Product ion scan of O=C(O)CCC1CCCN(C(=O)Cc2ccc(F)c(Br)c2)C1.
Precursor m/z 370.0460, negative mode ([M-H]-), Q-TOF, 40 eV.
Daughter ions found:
                 m/z    RelativeIntensity
             68.0248                  103
            110.0967                   21
            138.0927                   21
            156.1028                 1000
            212.9340                  133
            254.0982                   91
